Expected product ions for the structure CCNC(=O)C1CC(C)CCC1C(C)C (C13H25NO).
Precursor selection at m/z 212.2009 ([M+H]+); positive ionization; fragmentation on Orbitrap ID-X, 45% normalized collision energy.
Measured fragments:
high (>30%)	212.2012, 83.0854, 170.1541, 55.0542, 69.0698, 44.0131, 72.0442, 97.1011
mid (5-30%)	81.0698, 57.0698, 74.0599, 95.0854, 46.0651, 123.1167, 107.0854, 100.0756, 41.0387, 43.0542, 93.0697
low (<5%)	58.0651
